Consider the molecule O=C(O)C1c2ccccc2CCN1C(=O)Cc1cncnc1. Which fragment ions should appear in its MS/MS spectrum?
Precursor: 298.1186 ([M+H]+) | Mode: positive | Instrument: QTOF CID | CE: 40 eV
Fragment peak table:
<mzs>84.045 93.045 94.053 95.061 105.071 111.056 115.055 117.058 121.040 123.056 130.065 132.081 139.051 182.097 210.092</mzs>
<intensities>2 6 16 11 6 2 2 4 21 4 14 100 21 9 3</intensities>
<annotation>"C4H6NO+" "C5H5N2+" "C5H6N2+" "C5H7N2+" "C8H9+" "" "C9H7+" "C8H7N+" "C6H5N2O+" "C6H7N2O+" "C9H8N+" "C9H10N+" "" "" ""</annotation>
CCS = 174.3
